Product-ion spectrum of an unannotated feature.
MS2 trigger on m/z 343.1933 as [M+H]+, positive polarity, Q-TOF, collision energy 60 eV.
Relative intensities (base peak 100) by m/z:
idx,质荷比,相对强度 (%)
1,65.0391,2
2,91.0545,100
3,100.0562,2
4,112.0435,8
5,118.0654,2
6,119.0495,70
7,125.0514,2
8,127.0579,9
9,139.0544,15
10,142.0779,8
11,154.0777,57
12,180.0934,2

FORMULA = C19H23FN4O
NAME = N-[1-(6-ethyl-5-fluoropyrimidin-4-yl)piperidin-4-yl]-2-methylbenzamide
SMILES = CCc1ncnc(N2CCC(NC(=O)c3ccccc3C)CC2)c1F
